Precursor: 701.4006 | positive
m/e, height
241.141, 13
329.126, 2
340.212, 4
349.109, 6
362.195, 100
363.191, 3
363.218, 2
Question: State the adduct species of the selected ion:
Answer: [2M+Na]+
Question: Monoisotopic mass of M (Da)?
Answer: 339.2059
Question: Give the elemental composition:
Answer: C19H25N5O
Question: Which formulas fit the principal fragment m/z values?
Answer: 362.195 C19H25N5NaO+
Question: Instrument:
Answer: Bruker timsTOF Pro 2
Question: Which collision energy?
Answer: 40 eV
Question: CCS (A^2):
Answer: 268.3
